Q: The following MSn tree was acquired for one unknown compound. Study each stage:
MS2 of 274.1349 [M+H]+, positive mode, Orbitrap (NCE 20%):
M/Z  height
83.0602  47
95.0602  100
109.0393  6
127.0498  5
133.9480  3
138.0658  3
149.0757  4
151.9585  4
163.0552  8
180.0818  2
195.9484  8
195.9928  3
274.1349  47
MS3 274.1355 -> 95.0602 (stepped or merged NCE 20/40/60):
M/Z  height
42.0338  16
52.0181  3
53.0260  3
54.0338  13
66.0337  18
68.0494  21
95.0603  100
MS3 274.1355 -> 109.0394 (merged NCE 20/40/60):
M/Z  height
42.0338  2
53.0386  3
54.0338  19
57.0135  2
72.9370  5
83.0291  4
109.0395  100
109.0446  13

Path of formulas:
C15H17FN3O+ -(C10H10FNO)-> C5H7N2+
C15H17FN3O+ -(C10H12FN)-> C5H5N2O+
Suggest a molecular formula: C15H16FN3O. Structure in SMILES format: C1C(C(=O)NCc2cn[nH]c2C)C1c1ccc(F)cc1.
